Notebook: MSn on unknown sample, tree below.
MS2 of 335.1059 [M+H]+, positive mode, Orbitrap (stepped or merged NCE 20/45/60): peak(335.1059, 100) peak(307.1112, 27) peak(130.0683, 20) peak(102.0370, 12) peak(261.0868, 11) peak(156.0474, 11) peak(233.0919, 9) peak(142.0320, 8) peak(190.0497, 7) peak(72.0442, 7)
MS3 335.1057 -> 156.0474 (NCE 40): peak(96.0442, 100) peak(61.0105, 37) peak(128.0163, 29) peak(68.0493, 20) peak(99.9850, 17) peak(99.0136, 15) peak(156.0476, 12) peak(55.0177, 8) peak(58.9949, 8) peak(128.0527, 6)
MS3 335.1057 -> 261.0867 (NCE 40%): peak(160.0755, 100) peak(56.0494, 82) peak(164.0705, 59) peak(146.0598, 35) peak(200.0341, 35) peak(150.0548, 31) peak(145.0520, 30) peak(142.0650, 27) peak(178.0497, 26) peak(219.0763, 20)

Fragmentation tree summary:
C16H19N2O4S+ -(C9H9NO3)-> C7H10NOS+
C16H19N2O4S+ -(C3H6S)-> C13H13N2O4+
Q: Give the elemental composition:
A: C16H18N2O4S
Q: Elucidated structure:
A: COC(=O)c1ccc(N2C(=O)CC(N3CCSCC3)C2=O)cc1
